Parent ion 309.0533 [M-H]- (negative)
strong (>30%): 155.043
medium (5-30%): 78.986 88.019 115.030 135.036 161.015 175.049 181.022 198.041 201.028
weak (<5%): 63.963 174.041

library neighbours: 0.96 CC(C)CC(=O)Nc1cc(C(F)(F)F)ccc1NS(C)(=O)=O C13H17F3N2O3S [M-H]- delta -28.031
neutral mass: 310.0599
candidate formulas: C11H13F3N2O3S (+2.2 ppm), C14H12F2N2O2S (+5.9 ppm), C21H10O3 (-7.8 ppm), C8H17F3N2O3S2 (-8.7 ppm), C17H11FN2OS (+9.6 ppm); 75 CHNOPSFCl formulas within 10 ppm
formula: C11H13F3N2O3S
groups: amide, aniline nitrogen, sulfonamide, benzene ring, trifluoromethyl
smiles: S(C)(=O)(=O)Nc1ccc(C(F)(F)F)cc1NC(=O)CC
instrument: Bruker timsTOF Pro 2
collision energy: 60 eV
ccs: 164.4
